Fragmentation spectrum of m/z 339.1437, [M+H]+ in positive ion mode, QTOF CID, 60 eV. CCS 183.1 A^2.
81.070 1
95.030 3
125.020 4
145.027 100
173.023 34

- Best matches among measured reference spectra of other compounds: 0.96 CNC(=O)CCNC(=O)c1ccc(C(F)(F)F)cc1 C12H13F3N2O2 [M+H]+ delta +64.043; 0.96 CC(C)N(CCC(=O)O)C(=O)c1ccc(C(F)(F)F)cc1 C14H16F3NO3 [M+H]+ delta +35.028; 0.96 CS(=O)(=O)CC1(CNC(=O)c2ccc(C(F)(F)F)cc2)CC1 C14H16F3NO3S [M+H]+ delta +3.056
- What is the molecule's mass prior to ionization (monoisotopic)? 338.1354
- Predicted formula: C16H17F3N4O
- Which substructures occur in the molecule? amide; benzene ring; piperidine; aryl fluoride
- SMILES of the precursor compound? O=C(c1ccc(C(F)F)c(F)c1)N1CCC(Cn2cncn2)CC1
